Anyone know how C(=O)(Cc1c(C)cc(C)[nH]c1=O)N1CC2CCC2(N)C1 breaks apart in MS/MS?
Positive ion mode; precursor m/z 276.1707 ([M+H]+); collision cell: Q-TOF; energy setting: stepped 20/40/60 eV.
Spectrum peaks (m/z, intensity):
+++ [> 30 %] at m/z 136.0765 / 164.0713.
++ [5–30 %] at m/z 93.0587 / 108.0819 / 113.1083 / 276.1714.
+ [≤ 5 %] at m/z 79.0559 / 96.0819 / 258.1611.
Collision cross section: 166.0
